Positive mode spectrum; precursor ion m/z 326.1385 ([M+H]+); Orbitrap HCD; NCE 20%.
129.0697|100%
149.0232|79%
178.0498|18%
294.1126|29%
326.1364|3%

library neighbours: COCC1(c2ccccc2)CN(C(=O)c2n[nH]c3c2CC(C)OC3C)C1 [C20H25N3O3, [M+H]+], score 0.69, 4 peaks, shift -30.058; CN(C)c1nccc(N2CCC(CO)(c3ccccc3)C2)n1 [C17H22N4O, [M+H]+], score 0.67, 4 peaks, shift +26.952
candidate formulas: C17H21F2NOS (+0.1 ppm), C19H19NO4 (-0.6 ppm), C14H19F4NO3 (+3.4 ppm), C16H20FNO5 (-4.1 ppm); 25 CHNOPSFCl formulas within 5 ppm
formula: C19H19NO4
precursor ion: C19H20NO4+
smiles: c1cccc2c1CC(CNC(=O)c1ccc3c(c1)OCO3)(OC)C2
